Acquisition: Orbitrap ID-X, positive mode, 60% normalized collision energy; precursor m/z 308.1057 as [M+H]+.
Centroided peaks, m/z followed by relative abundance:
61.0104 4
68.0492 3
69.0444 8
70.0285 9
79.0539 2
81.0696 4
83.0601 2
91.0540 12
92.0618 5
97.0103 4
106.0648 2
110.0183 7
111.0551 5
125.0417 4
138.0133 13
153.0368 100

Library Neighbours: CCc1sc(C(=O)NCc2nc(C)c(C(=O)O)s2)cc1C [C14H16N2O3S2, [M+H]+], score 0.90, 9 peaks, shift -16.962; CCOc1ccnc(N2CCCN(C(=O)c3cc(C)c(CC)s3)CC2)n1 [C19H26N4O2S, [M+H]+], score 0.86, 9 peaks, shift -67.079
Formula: C14H17N3O3S
Precursor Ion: C14H18N3O3S+
Groups: amide, imide, urea, piperazine, thiophene
Smiles: c1(C)cc(C(=O)N2CCN3C(=O)NC(=O)C3C2)sc1CC
